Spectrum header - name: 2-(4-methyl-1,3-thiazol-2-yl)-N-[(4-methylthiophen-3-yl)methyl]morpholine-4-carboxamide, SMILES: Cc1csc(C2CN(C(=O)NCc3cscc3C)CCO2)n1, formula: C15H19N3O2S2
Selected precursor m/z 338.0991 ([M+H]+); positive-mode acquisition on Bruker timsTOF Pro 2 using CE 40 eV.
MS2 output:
111.027: 100 (C6H7S+)
114.038: 14 (C5H8NS+)
142.033: 3 (C6H8NOS+)
185.075: 8 (C8H13N2OS+)
211.054: 6 (C9H11N2O2S+)
CCS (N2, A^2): 172.3
